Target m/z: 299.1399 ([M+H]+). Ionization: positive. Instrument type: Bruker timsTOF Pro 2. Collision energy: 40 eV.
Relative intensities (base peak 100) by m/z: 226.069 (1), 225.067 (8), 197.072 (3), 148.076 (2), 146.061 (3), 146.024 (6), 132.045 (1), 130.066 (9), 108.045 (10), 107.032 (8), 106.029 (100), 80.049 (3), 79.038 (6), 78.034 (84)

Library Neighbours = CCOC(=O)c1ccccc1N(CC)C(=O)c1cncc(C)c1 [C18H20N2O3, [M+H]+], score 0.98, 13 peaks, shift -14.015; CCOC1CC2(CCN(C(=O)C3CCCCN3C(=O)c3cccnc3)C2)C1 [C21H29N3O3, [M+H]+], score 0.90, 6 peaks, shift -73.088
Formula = C17H18N2O3
Precursor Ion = C17H19N2O3+
Smiles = CCOC(=O)c1ccccc1N(CC)C(=O)c1cccnc1
